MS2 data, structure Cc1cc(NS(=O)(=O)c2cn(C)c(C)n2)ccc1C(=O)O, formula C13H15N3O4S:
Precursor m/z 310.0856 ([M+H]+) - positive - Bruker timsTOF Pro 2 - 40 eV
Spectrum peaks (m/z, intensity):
77.039 (3, C6H5+), 79.055 (4, C6H7+), 95.061 (14, C5H7N2+), 97.077 (3, C5H9N2+), 105.058 (3, C7H7N+), 106.066 (32, C7H8N+), 115.033 (2, C4H7N2S+), 133.053 (21, C8H7NO+), 134.061 (100, C8H8NO+), 151.063 (43, C8H9NO2+), 159.023 (10)
